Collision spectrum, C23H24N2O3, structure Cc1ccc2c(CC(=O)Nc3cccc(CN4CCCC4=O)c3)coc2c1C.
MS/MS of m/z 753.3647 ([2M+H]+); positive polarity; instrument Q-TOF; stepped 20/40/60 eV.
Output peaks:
**Strong** 377.1864 [C23H25N2O3+]	292.1335 [C19H18NO2+]
**Medium** 170.0603 [C11H8NO+]
**Weak** 359.1758 [C23H23N2O2+]	264.1396 [C18H18NO+]	250.1225 [C17H16NO+]	191.1179 [C11H15N2O+]	159.0816 [C11H11O+]
